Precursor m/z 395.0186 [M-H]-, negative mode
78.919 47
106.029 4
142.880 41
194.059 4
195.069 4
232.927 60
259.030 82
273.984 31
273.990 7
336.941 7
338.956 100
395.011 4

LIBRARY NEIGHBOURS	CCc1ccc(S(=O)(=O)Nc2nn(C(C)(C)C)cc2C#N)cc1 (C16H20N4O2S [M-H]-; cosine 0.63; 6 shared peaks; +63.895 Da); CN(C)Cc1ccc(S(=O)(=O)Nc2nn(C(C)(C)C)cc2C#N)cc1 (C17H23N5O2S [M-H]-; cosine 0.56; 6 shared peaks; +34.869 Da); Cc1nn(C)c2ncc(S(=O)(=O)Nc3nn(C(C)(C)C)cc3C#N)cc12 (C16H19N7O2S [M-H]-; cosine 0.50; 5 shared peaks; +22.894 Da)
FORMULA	C15H17BrN4O2S
FRAGMENTS	78.919 Br-
DIAGNOSTIC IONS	78.919 = bromide
SMILES	Cc1ccc(S(=O)(=O)Nc2nn(C(C)(C)C)cc2C#N)c(Br)c1
INSTRUMENT	Bruker timsTOF Pro 2
COLLISION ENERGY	40 eV
CCS	182.2
